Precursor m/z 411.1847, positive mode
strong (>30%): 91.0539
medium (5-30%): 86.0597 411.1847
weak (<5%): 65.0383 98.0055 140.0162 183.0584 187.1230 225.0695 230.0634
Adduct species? [M+H]+. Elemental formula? C22H26N4O2S. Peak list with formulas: 187.1230 C12H15N2+; 91.0539 C7H7+; 86.0597 C4H8NO+. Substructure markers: 91.0539 = benzyl/tropylium. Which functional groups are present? amide; benzene ring; morpholine; pyrazole; thiazole. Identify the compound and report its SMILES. n1(Cc2ccccc2)nc(C)c(C2COCCN2C(=O)CCc2cncs2)c1C. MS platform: Orbitrap ID-X. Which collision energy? stepped or merged NCE 20/45/60.
